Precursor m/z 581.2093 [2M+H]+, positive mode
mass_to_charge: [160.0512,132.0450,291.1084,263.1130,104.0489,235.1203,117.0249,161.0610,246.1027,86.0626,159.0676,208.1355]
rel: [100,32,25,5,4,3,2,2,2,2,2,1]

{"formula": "C13H14N4O4", "fragments": "291.1084 C13H15N4O4+, 160.0512 C8H6N3O+", "smiles": "Cn1nnc2cc(C(=O)N3CCOC(C(=O)O)C3)ccc21", "instrument": "Bruker timsTOF Pro 2", "collision_energy": "60 eV", "ccs": "221.9"}
